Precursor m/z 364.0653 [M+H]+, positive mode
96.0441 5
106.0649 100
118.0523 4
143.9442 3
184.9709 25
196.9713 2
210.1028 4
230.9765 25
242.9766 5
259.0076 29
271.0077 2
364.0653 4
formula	C16H18BrN3O2
smiles	c1(N(C)CCc2ccccn2)ccc(Br)c(C(=O)OCC)n1
instrument	Orbitrap ID-X
collision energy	stepped or merged NCE 20/30/60
